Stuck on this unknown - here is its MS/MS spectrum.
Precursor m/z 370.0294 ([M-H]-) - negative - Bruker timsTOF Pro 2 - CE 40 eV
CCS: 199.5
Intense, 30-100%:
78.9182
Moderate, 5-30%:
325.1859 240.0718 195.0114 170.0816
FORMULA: C15H18BrNO5
SMILES: O1COc2cc(Br)c(CNC3(CC(=O)O)CCOCC3)cc21
